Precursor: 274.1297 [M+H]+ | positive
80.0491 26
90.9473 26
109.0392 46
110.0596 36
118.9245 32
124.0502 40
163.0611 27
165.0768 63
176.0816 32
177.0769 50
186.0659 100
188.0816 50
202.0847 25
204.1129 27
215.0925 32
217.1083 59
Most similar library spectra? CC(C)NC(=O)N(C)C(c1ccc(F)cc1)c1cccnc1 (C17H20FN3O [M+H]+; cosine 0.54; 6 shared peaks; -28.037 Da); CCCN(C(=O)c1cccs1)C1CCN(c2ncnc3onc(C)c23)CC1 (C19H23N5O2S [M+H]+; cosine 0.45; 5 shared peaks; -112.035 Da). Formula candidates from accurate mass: C13H15N5O2 (-0.6 ppm), C10H19ClF3N3 (+1.7 ppm), C8H18F3N5S (-3.9 ppm), C8H15F4N5O (+4.2 ppm); 10 CHNOPSFCl formulas within 5 ppm. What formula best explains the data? C13H15N5O2. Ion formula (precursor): C13H16N5O2+. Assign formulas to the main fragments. 217.1083 C11H13N4O+, 188.0816 C10H10N3O+, 186.0659 C10H8N3O+, 177.0769 C8H9N4O+, 165.0768 C7H9N4O+. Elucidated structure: Cc1noc2ncnc(N3CCC4(CNC(=O)C4)C3)c12. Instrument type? Orbitrap ID-X. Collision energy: NCE 45.
